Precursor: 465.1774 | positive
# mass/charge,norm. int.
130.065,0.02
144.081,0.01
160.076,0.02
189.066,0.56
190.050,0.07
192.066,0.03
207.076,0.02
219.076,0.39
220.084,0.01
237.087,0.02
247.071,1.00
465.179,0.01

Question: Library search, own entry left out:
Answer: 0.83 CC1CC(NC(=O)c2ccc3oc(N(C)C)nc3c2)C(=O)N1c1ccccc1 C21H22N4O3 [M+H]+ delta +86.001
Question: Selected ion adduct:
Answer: [M+H]+
Question: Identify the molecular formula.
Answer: C24H24N4O6
Question: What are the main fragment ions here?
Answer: 247.071 C12H11N2O4+, 219.076 C11H11N2O3+, 189.066 C10H9N2O2+
Question: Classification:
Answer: Carboxylic acids and derivatives
Question: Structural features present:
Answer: ester, amide, methoxy, benzene ring, indole, pyrimidine
Question: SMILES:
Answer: COC(=O)C(Cc1c[nH]c2ccccc12)NC(=O)Cn1cnc2cc(OC)c(OC)cc2c1=O
Question: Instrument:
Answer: Orbitrap ID-X
Question: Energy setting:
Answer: NCE 20/30/60 merged
